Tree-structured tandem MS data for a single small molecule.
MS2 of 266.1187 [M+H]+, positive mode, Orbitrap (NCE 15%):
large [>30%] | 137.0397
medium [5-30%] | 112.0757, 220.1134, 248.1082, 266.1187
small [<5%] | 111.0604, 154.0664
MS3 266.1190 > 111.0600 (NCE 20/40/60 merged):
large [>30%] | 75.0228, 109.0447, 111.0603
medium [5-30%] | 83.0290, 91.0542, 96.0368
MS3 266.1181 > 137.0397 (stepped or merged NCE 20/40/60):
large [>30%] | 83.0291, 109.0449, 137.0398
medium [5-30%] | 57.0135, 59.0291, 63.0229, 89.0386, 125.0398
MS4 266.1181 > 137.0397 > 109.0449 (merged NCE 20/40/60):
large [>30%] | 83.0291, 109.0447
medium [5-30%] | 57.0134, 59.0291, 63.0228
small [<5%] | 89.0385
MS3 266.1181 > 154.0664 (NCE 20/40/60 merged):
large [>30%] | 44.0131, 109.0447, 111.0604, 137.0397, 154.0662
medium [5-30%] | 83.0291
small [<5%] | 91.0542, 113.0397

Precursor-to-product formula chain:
C14H17FNO3+ -(C7H9NO3)-> C7H8F+
C14H17FNO3+ -(C6H11NO2)-> C8H6FO+ -(CO)-> C7H6F+
C14H17FNO3+ -(C6H8O2)-> C8H9FNO+
formula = C14H16FNO3
smiles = Cc1ccc(F)cc1C(=O)NC1CCC(C(=O)O)C1
